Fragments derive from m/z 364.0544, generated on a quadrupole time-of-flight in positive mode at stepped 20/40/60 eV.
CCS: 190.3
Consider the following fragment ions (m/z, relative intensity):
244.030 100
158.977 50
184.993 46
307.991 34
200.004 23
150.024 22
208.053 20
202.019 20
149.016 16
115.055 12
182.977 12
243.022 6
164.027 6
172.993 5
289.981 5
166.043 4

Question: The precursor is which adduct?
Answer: [M+H]+
Question: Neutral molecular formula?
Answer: C15H19Cl2NO3S
Question: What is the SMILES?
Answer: CC(C)(C)S(=O)(=O)CC(=O)NC1CC1c1ccc(Cl)cc1Cl
